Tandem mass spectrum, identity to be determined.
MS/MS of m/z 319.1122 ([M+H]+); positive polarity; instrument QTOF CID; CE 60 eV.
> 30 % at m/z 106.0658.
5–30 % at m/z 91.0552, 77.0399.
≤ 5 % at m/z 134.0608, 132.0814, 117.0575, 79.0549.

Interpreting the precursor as [M+H]+ gives M = 319.1122 - 1.0073, i.e. 318.1049 Da.
Formula: C16H18N2O3S, +3.5 ppm, RDBE 9 (one of 65 candidates at 10 ppm).
Working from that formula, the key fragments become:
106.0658 C7H8N+, loss of C9H11NO3S
91.0552 C7H7+, loss of C9H12N2O3S; benzyl/tropylium
79.0549 C6H7+, loss of C10H12N2O3S
77.0399 C6H5+, loss of C10H14N2O3S; phenyl
Pretty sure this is (2S)-2-amino-N-{2-[(benzenesulfonyl)methyl]phenyl}propanamide, C16H18N2O3S, SMILES c1(S(=O)(=O)Cc2ccccc2NC(=O)C(C)N)ccccc1.
